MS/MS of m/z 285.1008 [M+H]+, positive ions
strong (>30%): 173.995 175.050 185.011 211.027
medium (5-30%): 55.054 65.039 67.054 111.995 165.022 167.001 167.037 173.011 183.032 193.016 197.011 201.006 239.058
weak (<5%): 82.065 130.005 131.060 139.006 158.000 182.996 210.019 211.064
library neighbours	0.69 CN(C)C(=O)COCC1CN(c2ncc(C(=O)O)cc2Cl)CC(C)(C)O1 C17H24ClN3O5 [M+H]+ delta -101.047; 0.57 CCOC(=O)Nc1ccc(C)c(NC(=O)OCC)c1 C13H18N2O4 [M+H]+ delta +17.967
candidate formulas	C12H9FN8 (+0.4 ppm), C9H18F2N4S2 (-2.0 ppm), C13H17ClN2O3 (+2.7 ppm), C12H17N2O4P (+3.3 ppm); 15 CHNOPSFCl formulas within 5 ppm
formula	C13H17ClN2O3
fragments	211.027 C9H8ClN2O2+, 185.011 C7H6ClN2O2+, 183.032 C8H8ClN2O+, 175.050 C9H7N2O2+, 67.054 C5H7+
smiles	CCOC1CCCN(c2ncc(C(=O)O)cc2Cl)C1
instrument	Orbitrap ID-X
collision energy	NCE 60
